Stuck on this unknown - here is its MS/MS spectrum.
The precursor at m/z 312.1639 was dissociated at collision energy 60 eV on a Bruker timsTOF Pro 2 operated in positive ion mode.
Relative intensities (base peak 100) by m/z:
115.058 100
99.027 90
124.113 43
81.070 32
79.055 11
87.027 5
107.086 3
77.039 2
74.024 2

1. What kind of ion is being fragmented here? [M+H]+
2. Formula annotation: C16H25NO3S
3. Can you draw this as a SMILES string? O=C(O)C1CC2CCCCC2N1C(=O)CC1CCSCC1
